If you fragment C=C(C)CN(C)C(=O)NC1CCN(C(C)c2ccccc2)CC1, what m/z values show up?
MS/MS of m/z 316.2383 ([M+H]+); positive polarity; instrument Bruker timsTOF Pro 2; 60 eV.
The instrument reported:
105.070:100[C8H9+] 77.039:32[C6H5+] 79.055:28[C6H7+] 103.055:26[C8H7+] 84.081:11[C5H10N+] 86.097:5[C5H12N+] 109.053:4[C6H7NO+] 127.087:3[C6H11N2O+]
